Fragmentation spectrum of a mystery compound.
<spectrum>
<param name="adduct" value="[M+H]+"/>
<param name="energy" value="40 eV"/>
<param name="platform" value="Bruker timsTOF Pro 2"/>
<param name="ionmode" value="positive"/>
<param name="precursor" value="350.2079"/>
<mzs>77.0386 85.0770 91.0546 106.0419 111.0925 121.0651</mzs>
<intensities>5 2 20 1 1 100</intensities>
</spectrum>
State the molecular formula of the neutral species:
C18H27N3O4
Output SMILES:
CCNC(=O)N1CCN(C(=O)C(C)OCc2cccc(OC)c2)CC1
